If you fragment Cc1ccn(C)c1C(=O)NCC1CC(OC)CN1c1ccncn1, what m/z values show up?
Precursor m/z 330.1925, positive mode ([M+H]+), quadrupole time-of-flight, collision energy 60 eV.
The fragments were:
strong (>30%): 122.0608 [C7H8NO+] 109.0395 135.0926 [C8H11N2+] 81.0348 [C5H5O+] 91.0539 111.0461 94.0644 [C6H8N+]
